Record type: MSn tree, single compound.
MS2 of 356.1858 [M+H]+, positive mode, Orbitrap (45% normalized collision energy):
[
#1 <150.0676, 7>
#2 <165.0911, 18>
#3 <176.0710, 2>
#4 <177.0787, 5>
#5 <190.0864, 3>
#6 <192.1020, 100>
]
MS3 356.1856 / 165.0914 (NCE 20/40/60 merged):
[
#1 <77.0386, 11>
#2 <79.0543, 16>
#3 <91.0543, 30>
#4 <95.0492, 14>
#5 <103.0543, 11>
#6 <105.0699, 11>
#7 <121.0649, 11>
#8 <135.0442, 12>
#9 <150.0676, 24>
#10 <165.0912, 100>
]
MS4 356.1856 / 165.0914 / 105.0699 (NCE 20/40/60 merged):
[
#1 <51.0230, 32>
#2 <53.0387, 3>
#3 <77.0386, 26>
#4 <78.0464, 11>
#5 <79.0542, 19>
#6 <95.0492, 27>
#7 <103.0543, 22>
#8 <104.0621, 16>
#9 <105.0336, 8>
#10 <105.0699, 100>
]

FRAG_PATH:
C21H26NO4+, minus C11H13NO2 gives C10H13O2+, minus C2H4O2 gives C8H9+
1. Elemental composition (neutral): C21H25NO4
2. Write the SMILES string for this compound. COc1cc2c(cc1OC)C1Cc3ccc(OC)c(OC)c3CN1CC2
3. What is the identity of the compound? Rotundine
